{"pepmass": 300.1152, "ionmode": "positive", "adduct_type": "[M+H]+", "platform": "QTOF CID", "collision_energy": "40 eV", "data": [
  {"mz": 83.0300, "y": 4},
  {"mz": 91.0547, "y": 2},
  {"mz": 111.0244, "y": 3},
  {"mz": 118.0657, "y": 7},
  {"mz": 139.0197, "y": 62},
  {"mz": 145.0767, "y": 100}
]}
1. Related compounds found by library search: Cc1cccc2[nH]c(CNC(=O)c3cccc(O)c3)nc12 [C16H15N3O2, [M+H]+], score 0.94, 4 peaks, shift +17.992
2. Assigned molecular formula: C16H14FN3O2
3. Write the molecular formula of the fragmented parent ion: C16H15FN3O2+
4. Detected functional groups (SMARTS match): amide; phenol; benzene ring; imidazole; aryl fluoride
5. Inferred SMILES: [nH]1c(CNC(=O)c2ccc(O)cc2F)nc2c(C)cccc12
